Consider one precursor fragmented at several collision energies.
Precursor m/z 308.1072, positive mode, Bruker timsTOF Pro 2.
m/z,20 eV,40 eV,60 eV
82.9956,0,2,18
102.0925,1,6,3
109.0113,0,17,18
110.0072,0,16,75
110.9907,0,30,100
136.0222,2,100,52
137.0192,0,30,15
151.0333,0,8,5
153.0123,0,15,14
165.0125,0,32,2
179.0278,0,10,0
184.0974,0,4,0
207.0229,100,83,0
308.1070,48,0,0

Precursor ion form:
[M+H]+
What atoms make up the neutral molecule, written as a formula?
C14H17N3O3S
Annotated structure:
CC1COCCN1C(=O)CCc1nnc(-c2ccsc2)o1
